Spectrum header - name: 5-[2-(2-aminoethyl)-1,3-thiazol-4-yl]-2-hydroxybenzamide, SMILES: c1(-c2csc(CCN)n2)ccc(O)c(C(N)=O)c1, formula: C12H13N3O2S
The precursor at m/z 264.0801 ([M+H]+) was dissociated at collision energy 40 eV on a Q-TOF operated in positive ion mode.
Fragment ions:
121.012:19 132.045:2 149.006:6 162.038:57 174.038:10 190.033:100 202.032:9 218.028:62 230.027:4
